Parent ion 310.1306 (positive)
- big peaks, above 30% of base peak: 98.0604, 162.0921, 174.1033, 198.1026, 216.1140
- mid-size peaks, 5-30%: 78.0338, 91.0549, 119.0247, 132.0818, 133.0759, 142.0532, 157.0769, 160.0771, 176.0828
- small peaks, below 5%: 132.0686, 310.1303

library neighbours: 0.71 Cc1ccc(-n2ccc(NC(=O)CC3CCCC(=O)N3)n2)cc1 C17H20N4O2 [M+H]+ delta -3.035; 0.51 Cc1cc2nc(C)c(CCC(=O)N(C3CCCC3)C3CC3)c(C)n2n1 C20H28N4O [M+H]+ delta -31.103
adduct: [M+H]+
formula: C16H15N5O2
diagnostic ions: 91.0549 = benzyl/tropylium
smiles: c1cccc(C2CN(C(=O)c3ccc4nnnn4c3)CCO2)c1
instrument: Bruker timsTOF Pro 2
collision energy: 20/40/60 eV combined
ccs: 175.6
